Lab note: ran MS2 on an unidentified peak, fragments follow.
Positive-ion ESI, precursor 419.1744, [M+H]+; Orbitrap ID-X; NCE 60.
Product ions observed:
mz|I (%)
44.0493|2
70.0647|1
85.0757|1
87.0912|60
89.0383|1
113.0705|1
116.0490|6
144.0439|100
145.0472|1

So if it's [M+H]+, the molecule itself is 419.1744 - 1.0073 = 418.1671 Da.
Taking C20H26N4O4S from the 82 candidates at 5 ppm (-0.8 ppm error, RDBE 10).
Proposed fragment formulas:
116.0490 C8H6N+, loss of C12H21N3O4S
87.0912 C4H11N2+, loss of C16H16N2O4S
Substructure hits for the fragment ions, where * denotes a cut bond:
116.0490 *c1c[nH]c2ccccc12
87.0912 *N1CCN(*)CC1
Taken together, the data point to COC(=O)C(CCSC)NC(=O)N1CCN(C(=O)c2c[nH]c3ccccc23)CC1 (C20H26N4O4S).
